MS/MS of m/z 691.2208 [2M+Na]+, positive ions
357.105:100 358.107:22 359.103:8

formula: C17H19FN2O2S
rdbe: 9
instrument: Bruker timsTOF Pro 2
collision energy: 20 eV
ccs: 260.0
